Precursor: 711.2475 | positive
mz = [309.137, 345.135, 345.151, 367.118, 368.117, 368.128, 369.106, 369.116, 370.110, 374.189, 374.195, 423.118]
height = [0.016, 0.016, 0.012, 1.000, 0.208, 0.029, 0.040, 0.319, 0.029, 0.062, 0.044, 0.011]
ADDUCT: [2M+Na]+
NEUTRAL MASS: 344.1292
FORMULA: C19H21ClN2O2
INSTRUMENT: Bruker timsTOF Pro 2
COLLISION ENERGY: 20 eV
CCS: 260.6
